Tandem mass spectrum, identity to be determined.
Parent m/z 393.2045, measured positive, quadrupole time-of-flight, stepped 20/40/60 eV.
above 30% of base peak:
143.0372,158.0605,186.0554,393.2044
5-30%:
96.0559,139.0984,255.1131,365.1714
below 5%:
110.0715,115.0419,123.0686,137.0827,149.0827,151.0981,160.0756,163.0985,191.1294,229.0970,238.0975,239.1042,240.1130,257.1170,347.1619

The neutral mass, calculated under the [M+H]+ assumption, is 393.2045 - 1.0073 = 392.1972 Da.
A 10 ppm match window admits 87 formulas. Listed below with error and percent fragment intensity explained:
C18H25FN6O3 0.0 ppm, 98%
C19H29N4O3P -1.3 ppm, 99%
C20H29ClN4O2 -1.7 ppm, 93%
C21H24N6O2 +2.9 ppm, 100%
C21H32N2OS2 +4.1 ppm, 97%
Tie-break: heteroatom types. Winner C21H24N6O2 (+2.9 ppm, RDBE 13); runner-up C19H29N4O3P needs more element kinds.
Observed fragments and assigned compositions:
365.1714 C19H21N6O2+, loss of ethylene (C2H4)
255.1131 C15H15N2O2+, loss of C6H10N4
186.0554 C11H8NO2+, loss of C10H17N5
158.0605 C10H8NO+, loss of C11H17N5O
139.0984 C6H11N4+, loss of C15H14N2O2
137.0827 C6H9N4+, loss of C15H16N2O2
96.0559 C4H6N3+, loss of C17H19N3O2
Fragment-to-structure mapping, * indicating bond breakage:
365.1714 *C(CN(*)C(=O)c1cc2ccccc2c(OC)n1)N(C)Cc1nccc(N)n1
255.1131 *C1CCN(C(=O)c2cc3ccccc3c(OC)n2)C1
186.0554 *C(=O)c1cc2ccccc2c(OC)n1
158.0605 *c1cc2ccccc2c(OC)n1
We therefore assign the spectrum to COc1nc(C(=O)N2CCC(N(C)Cc3nccc(N)n3)C2)cc2ccccc12, a compound of formula C21H24N6O2.
